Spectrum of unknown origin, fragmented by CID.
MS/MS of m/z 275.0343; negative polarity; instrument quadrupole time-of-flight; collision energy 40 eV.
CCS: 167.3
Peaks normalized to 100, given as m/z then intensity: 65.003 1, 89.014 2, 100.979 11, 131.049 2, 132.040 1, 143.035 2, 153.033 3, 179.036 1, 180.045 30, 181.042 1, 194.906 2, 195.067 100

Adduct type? [M-H]-. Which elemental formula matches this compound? C12H9ClN4O2. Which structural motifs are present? pyridine; furan; pyrazole; aryl chloride. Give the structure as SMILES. Cn1[nH]cc2c(=NC(=O)c3ccoc3Cl)ccnc1-2. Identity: 2-chloro-N-{1-methyl-1H,2H,4H-pyrazolo[3,4-b]pyridin-4-ylidene}furan-3-carboxamide.
